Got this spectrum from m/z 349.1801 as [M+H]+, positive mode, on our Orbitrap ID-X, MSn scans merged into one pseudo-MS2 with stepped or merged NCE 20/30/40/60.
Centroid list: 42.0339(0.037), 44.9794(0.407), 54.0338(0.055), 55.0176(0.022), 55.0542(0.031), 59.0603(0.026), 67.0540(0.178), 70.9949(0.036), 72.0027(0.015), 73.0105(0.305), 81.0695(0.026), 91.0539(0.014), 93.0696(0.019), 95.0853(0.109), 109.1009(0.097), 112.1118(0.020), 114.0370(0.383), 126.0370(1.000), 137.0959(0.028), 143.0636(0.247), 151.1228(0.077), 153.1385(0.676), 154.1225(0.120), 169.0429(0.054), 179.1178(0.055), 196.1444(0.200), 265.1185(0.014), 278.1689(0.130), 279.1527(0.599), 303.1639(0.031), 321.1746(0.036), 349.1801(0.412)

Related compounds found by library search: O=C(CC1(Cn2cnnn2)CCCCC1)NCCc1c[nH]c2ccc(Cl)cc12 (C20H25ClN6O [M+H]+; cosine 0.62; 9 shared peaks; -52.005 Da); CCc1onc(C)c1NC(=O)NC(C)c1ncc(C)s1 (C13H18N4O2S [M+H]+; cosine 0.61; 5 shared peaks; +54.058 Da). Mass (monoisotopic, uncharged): 348.1732. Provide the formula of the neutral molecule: C16H24N6OS. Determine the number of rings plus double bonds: 8. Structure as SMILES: Cc1csc(CCNC(=O)CC2(Cn3cnnn3)CCCCC2)n1.
